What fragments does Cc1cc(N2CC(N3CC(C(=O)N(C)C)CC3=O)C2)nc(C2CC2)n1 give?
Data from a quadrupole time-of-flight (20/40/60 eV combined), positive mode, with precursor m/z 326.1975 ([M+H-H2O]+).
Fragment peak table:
80.0504  24,
108.0455  349,
110.0723  41,
136.0882  36,
148.0883  55,
190.1349  224,
219.1615  999,
326.1976  161
CCS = 178.5
